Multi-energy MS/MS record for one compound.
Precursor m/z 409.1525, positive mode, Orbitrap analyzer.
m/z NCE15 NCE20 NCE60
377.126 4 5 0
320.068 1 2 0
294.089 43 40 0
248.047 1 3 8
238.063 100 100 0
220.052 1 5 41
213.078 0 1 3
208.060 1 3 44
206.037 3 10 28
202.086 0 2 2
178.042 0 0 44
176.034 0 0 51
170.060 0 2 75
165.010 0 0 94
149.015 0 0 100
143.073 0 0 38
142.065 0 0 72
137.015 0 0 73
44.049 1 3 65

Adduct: [M+H]+
Fragments: 294.089 C15H17ClNO3+, 238.063 C12H13ClNO2+, 220.052 C12H11ClNO+, 208.060 C10H10NO4+, 206.037 C11H9ClNO+, 178.042 C10H9ClN+, 170.060 C11H8NO+, 143.073 C10H9N+
Formula: C20H25ClN2O5
Class: Organoheterocyclic compounds > Pyridines and derivatives > Hydropyridines
Name: Levamlodipine
Smiles: CCOC(=O)C1=C(COCCN)NC(C)=C(C(=O)OC)C1c1ccccc1Cl
